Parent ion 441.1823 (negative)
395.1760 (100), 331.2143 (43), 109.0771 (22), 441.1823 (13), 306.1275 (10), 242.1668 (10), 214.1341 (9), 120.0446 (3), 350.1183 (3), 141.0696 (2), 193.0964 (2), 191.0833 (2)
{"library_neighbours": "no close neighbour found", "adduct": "[M+HCOO]-", "candidate_formulas": "C11H28N10O2S2 (+0.7 ppm), C18H34ClO5P (+2.2 ppm), C18H28N4O4S (+2.5 ppm), C24H23F3N2 (+7.0 ppm), C15H29ClF4N2O3 (+9.6 ppm); 92 CHNOPSFCl formulas within 10 ppm", "formula": "C18H28N4O4S", "fragments": "395.1760 C18H27N4O4S-, 331.2143 C18H27N4O2-, 306.1275 C15H20N3O2S-, 242.1668 C15H20N3-, 109.0771 C6H9N2-", "smiles": "CCn1nc(C(C)C)cc1C(=O)N1CC2(C1)C(C(=O)N(C)C)CCS2(=O)=O", "instrument": "Bruker timsTOF Pro 2", "collision_energy": "stepped 20/40/60 eV", "ccs": "205.6"}
